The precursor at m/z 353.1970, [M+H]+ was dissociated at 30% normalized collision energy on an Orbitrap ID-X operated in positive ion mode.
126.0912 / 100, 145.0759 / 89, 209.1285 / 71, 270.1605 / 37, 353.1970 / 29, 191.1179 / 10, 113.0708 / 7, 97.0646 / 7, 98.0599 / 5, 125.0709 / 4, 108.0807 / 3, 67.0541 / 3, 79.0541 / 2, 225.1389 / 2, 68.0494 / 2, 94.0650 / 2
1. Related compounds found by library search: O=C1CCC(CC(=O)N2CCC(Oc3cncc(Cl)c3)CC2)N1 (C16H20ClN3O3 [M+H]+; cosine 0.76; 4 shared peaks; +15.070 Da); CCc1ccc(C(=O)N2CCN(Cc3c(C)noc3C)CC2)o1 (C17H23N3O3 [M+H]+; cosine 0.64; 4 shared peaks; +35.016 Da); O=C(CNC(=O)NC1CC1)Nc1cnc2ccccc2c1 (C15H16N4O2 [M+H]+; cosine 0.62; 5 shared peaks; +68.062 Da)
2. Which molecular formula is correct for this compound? C20H24N4O2
3. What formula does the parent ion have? C20H25N4O2+
4. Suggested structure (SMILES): Cc1cc(CNC2CC(Cn3ccnc3-c3ccccc3)CC2O)no1
5. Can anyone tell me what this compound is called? rac-(1R,2R)-2-{[(5-methyl-1,2-oxazol-3-yl)methyl]amino}-4-[(2-phenyl-1H-imidazol-1-yl)methyl]cyclopentan-1-ol
